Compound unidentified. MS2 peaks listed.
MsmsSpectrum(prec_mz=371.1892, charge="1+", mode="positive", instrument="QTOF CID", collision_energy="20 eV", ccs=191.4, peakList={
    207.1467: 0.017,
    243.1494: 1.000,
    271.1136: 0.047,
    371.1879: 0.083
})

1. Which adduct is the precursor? [M+H]+
2. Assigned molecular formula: C20H26N4OS
3. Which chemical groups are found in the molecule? amide; tertiary amine; benzene ring; piperidine; thiazole
4. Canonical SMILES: CN(Cc1nccs1)C1CC12CCN(Cc1cccc(C(N)=O)c1)CC2
